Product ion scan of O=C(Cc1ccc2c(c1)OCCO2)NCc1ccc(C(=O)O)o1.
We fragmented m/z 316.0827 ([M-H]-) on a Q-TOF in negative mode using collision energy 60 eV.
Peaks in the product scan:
mz,intensity,formula
93.0340,87,C6H5O-
95.0493,88,C6H7O-
96.0446,163,C5H6NO-
105.0342,34,C7H5O-
108.0219,43,C6H4O2-
121.0290,203,C7H5O2-
122.0365,263,C7H6O2-
123.0448,999,C7H7O2-
